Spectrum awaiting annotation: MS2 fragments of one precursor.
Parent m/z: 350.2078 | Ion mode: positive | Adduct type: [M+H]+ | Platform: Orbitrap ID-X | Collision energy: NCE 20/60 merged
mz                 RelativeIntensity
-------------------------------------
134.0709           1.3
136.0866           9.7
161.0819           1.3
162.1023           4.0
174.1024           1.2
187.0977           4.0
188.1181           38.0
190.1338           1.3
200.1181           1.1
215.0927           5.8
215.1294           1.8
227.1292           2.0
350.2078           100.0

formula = C19H23N7
smiles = CCc1cnc(N2CCC(c3nnc4ccc(C5CC5)nn34)CC2)nc1
